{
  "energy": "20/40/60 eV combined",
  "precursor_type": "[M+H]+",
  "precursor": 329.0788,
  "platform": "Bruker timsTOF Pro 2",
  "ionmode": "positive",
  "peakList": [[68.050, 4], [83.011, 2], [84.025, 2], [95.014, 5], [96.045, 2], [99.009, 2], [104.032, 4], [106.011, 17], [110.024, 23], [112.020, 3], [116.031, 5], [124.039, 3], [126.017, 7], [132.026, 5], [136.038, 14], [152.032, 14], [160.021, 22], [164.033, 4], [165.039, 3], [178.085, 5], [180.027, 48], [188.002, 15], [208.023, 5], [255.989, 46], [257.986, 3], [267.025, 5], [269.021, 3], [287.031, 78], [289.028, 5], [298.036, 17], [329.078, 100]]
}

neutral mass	328.0705
precursor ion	C11H16F3N2O4S+
fragments	298.036 C10H11F3NO4S+, 287.031 C8H10F3N2O4S+, 255.989 C7H5F3NO4S+, 188.002 C6H6NO4S+, 106.011 C3H2F2NO+
neutral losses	CH5N (methylamine) to 298.036, C3H6 (propene) to 287.031
formula	C11H15F3N2O4S
rdbe	4
groups	amide, sulfonamide, furan, trifluoromethyl
smiles	C(C)CN(CC(F)(F)F)C(=O)c1ccc(S(=O)(=O)NC)o1
